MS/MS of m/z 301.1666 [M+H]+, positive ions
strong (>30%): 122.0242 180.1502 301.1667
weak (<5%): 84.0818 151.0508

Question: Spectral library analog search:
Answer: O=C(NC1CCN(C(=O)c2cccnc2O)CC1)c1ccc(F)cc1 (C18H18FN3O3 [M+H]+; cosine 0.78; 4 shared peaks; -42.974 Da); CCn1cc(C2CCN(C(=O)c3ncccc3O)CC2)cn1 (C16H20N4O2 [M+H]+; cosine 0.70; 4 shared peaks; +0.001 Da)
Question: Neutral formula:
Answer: C16H20N4O2
Question: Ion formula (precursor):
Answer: C16H21N4O2+
Question: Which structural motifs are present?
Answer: amide; pyridine; piperidine; pyrazole
Question: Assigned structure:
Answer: CCn1cc(C2CCN(C(=O)c3cccnc3O)CC2)cn1
Question: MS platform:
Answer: Bruker timsTOF Pro 2
Question: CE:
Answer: 20 eV
Question: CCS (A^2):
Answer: 173.9
